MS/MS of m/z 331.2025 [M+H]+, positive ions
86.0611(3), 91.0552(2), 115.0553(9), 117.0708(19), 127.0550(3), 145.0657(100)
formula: C19H26N2O3
fragments: 145.0657 C10H9O+, 127.0550 C10H7+, 117.0708 C9H9+, 115.0553 C9H7+, 86.0611 C4H8NO+
smiles: CC(NC(=O)CCCNC(=O)C(C)(C)C)c1cc2ccccc2o1
instrument: Bruker timsTOF Pro 2
collision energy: 40 eV
ccs: 190.9
